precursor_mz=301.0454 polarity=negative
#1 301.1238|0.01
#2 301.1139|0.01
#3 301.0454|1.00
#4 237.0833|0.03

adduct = [M-H]-
neutral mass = 302.0525
candidate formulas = C15H11FN2O2S (+0.5 ppm), C23H7F (-1.7 ppm), C13H16FO3PS (-5.0 ppm); 31 CHNOPSFCl formulas within 5 ppm
formula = C15H11FN2O2S
smiles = Fc1cccc(NS(=O)(=O)c2ccc3ncccc3c2)c1
name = N-(3-fluorophenyl)quinoline-6-sulfonamide
instrument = Orbitrap ID-X
collision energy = NCE 20
